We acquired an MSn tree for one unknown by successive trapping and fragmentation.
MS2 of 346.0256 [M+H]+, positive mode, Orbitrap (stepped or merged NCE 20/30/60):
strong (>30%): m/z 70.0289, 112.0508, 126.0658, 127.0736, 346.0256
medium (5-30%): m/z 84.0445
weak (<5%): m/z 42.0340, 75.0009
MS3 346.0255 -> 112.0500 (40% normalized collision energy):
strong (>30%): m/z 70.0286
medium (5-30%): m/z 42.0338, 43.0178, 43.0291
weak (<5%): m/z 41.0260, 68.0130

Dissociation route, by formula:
C12H13ClN3O5S+ -(C8H7ClO4S)-> C4H6N3O+
Suggest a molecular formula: C12H12ClN3O5S. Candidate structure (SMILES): COc1cc(NS(=O)(=O)c2ccc(C(=O)O)c(Cl)c2)nn1C. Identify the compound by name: 2-chloro-4-[(5-methoxy-1-methyl-1H-pyrazol-3-yl)sulfamoyl]benzoic acid.
